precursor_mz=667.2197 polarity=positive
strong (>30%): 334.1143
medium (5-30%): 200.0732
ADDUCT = [2M+H]+
NEUTRAL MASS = 333.1060
FORMULA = C15H16FN5OS
GROUPS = nitrile, thioether, benzene ring, morpholine, aryl fluoride
SMILES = Cn1c(SCc2cc(C#N)ccc2F)nnc1N1CCOCC1
INSTRUMENT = Bruker timsTOF Pro 2
COLLISION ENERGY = 20/40/60 eV combined
CCS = 235.8
